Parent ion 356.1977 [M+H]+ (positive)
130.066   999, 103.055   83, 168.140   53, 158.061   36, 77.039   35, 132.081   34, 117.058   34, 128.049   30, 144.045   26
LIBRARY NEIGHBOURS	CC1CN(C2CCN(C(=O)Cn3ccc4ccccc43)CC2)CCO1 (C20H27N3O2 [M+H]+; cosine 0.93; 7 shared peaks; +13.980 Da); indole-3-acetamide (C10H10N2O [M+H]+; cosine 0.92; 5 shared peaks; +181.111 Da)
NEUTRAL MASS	355.1896
CANDIDATE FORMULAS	C12H27ClFN7O2 (+1.5 ppm), C20H25N3O3 (+2.3 ppm), C15H25F4N3O2 (+6.0 ppm); 43 CHNOPSFCl formulas within 10 ppm
FORMULA	C20H25N3O3
SMILES	NC(=O)c1cn(CC(=O)N2CCC(C3CCOCC3)C2)c2ccccc12
INSTRUMENT	Bruker timsTOF Pro 2
COLLISION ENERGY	60 eV
CCS	176.8
